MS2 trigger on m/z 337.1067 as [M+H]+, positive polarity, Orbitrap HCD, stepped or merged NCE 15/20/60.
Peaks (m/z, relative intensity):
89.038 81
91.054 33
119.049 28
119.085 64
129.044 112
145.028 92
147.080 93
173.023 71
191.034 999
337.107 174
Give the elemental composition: C20H16O5. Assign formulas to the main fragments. 191.034 C10H7O4+; 173.023 C10H5O3+; 147.080 C10H11O+; 145.028 C9H5O2+; 89.038 C7H5+. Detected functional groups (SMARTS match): ester; ketone; benzene ring. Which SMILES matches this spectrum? O=c1oc2ccccc2cc1C(=O)OCC(=O)c1ccc(C)c(C)c1.
